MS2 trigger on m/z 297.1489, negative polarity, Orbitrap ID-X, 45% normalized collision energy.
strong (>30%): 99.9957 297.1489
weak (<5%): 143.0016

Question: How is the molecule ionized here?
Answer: [M-H]-
Question: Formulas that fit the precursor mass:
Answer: C14H23ClN4O (+0.5 ppm), C13H23N4O2P (+1.1 ppm), C14H22F4O2 (+2.0 ppm), C11H24ClFN4O2 (-3.4 ppm), C12H27FN2OS2 (+4.3 ppm); 13 CHNOPSFCl formulas within 5 ppm
Question: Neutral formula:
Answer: C14H23ClN4O
Question: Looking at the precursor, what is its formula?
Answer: C14H22ClN4O-
Question: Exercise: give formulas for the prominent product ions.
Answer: 99.9957 C4H3ClN-
Question: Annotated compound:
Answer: 4-chloro-N-[2-(3,3,4-trimethylpiperazin-1-yl)ethyl]-1H-pyrrole-2-carboxamide
Question: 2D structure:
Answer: CN1CCN(CCNC(=O)c2cc(Cl)c[nH]2)CC1(C)C
